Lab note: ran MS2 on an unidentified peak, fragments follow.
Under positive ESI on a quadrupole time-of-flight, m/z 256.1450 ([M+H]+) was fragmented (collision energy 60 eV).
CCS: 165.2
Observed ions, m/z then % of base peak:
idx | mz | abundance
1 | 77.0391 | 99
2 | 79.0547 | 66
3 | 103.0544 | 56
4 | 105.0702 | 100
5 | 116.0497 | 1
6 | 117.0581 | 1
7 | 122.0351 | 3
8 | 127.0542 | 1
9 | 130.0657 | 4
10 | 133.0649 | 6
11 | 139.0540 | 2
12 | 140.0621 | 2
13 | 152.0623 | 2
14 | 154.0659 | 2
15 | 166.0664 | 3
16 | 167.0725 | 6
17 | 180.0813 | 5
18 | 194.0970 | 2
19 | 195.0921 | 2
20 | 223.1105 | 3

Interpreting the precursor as [M+H]+ gives M = 256.1450 - 1.0073, i.e. 255.1377 Da.
How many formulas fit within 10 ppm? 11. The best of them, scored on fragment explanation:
C15H17N3O +2.2 ppm, 98%
C12H18FN3O2 -2.3 ppm, 92%
C13H22NO2P -4.3 ppm, 90%
C8H14FN9 +8.2 ppm, 95%
On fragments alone C15H17N3O and C8H14FN9 are a draw. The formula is C15H17N3O (+2.2 ppm, RDBE 9).
Peak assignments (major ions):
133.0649 C9H9O+, loss of C6H9N3
130.0657 C9H8N+, loss of C6H10N2O
122.0351 C5H4N3O+, loss of C10H14
105.0702 C8H9+, loss of C7H9N3O
103.0544 C8H7+, loss of C7H11N3O
77.0391 C6H5+, loss of C9H13N3O; phenyl
Bond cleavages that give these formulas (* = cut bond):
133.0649 *C(=O)c1cc(C)ccc1C
105.0702 *c1cc(C)ccc1C
103.0544 *c1cc(C)ccc1C
Top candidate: 2,5-dimethyl-N-{4H,5H,6H-pyrrolo[1,2-b]pyrazol-2-yl}benzamide, C15H17N3O, SMILES Cc1ccc(C)c(C(=O)Nc2cc3n(n2)CCC3)c1
